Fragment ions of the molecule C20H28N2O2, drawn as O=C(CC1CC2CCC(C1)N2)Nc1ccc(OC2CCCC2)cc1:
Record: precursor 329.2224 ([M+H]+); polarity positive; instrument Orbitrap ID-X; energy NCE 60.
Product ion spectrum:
67.054,65.9 [C5H7+] | 81.070,35.7 [C6H9+] | 93.070,57.5 [C7H9+] | 108.044,100.0 [C6H6NO+] | 109.064,23.7 [C7H9O+] | 109.101,45.6 [C8H13+] | 124.112,32.1 [C8H14N+] | 152.107,80.8 [C9H14NO+]
